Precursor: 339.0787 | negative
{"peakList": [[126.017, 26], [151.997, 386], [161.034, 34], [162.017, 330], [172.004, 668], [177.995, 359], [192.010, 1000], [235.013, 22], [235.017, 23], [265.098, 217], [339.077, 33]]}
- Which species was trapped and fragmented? [M-H]-
- Suggest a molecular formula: C16H15F3N2OS
- Annotate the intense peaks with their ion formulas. 192.010 C7H5F3NS-, 177.995 C6H3F3NS-, 172.004 C7H4F2NS-, 151.997 C7H3FNS-
- Candidate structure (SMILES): FC(F)(F)c1ccc(SCC(=O)NCCc2ccccc2)nc1
- Can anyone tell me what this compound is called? N-(2-phenylethyl)-2-{[5-(trifluoromethyl)pyridin-2-yl]sulfanyl}acetamide
- Which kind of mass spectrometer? Bruker timsTOF Pro 2
- Collision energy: 20/40/60 eV combined
- CCS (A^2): 175.9
